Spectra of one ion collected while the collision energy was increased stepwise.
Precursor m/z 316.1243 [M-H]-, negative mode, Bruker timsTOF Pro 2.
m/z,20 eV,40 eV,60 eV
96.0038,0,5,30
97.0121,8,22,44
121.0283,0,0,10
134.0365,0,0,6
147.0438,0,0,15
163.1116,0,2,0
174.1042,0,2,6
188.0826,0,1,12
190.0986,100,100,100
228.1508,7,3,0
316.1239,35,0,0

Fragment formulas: 190.0986 C10H12N3O-; 147.0438 C7H5N3O-. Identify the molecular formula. C15H19N5OS. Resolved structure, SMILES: O=C(Nc1cc(C2CCCCC2)[nH]n1)c1snnc1C1CC1.
